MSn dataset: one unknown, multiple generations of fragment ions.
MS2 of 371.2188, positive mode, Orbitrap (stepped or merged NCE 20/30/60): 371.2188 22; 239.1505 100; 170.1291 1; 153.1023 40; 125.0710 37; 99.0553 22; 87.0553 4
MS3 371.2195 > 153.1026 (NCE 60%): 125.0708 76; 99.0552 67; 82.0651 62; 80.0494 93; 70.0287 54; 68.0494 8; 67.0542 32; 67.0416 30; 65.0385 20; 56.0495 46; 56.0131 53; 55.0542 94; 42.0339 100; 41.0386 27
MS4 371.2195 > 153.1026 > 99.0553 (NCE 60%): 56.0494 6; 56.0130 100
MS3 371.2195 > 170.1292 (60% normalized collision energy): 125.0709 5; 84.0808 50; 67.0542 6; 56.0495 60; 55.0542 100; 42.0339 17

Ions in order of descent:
C19H27N6O2+ -(C11H14N4O)-> C8H13N2O+ -(C4H6)-> C4H7N2O+
C19H27N6O2+ -(C11H11N3O)-> C8H16N3O+
What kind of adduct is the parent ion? [M+H]+. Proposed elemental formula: C19H26N6O2. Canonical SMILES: Cc1nc2ccccc2n1CCNC(=O)N1CCC(N2CCNC2=O)CC1.
